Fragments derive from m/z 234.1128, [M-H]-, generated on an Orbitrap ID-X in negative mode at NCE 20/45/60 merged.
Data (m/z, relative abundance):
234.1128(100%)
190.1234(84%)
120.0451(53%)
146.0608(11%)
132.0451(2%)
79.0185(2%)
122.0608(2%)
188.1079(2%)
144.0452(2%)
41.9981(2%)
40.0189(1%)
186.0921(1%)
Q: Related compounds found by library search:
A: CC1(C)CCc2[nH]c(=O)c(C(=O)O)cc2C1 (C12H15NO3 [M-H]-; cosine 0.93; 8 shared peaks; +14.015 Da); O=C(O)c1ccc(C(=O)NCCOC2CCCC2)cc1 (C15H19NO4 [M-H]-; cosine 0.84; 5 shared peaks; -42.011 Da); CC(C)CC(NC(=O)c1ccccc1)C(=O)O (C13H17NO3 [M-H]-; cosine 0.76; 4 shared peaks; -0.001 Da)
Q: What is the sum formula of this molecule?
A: C13H17NO3
Q: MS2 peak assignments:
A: 190.1234 C12H16NO-, 146.0608 C9H8NO-, 120.0451 C7H6NO-
Q: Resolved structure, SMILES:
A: CC(C)C1CCc2[nH]c(=O)c(C(=O)O)cc2C1
